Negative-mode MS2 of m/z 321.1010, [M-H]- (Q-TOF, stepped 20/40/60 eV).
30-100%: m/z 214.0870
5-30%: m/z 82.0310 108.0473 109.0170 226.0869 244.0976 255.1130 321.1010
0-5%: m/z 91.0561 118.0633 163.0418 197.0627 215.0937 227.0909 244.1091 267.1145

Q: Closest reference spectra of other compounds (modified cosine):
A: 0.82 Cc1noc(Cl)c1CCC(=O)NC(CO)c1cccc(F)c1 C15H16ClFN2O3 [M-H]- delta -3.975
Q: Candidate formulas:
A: C16H19ClN2O3 (-0.4 ppm), C9H15F5N4O3 (+5.7 ppm), C9H18N6O5S (+7.3 ppm); 59 CHNOPSFCl formulas within 10 ppm
Q: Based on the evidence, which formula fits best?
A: C16H19ClN2O3
Q: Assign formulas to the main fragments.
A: 267.1145 C16H15N2O2-; 255.1130 C15H15N2O2-; 108.0473 C6H6NO-; 91.0561 C7H7-; 82.0310 C4H4NO-
Q: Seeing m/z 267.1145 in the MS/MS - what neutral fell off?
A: ClH3O
Q: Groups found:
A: amide; alcohol; benzene ring; aryl chloride
Q: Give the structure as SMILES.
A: Cc1ccccc1C(CO)NC(=O)CCc1c(C)noc1Cl
